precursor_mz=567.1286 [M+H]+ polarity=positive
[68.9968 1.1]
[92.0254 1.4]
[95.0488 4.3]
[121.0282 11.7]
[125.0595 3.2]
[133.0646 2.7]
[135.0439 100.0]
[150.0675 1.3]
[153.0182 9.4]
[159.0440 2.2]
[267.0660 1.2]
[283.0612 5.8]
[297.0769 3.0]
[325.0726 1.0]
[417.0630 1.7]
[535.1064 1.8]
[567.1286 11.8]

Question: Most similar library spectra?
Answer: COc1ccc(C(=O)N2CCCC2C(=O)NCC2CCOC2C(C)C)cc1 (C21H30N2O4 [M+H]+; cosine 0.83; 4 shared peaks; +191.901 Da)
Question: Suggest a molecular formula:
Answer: C32H22O10
Question: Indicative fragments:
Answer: 153.0182 = flavonoid A-ring RDA ion (1,3A+)
Question: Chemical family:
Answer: Phenylpropanoids and polyketides > Flavonoids > Biflavonoids and polyflavonoids
Question: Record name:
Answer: Isoginkgetin
Question: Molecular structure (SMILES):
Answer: c1(O)cc(O)cc2oc(-c3ccc(OC)c(-c4c(O)cc(O)c5c(=O)cc(-c6ccc(OC)cc6)oc45)c3)cc(=O)c12
Question: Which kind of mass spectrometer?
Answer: Orbitrap ID-X
Question: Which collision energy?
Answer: merged NCE 20/60
